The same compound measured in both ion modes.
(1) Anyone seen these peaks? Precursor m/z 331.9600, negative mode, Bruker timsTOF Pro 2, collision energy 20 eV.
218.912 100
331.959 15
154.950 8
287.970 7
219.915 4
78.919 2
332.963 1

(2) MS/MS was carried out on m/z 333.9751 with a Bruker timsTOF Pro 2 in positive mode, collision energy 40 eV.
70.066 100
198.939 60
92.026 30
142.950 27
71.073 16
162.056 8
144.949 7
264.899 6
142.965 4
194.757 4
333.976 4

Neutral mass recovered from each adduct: 332.9673 from 331.9600 as [M-H]-, 332.9678 from 333.9751 as [M+H]+.
Formula: C11H12BrNO4S
Fragments: from the [M+H]+ precursor, 198.939 C7H4BrO2+, 92.026 C6H4O+, 71.073 C4H9N+, 70.066 C4H8N+
Smiles: O=C(O)c1ccc(S(=O)(=O)N2CCCC2)c(Br)c1
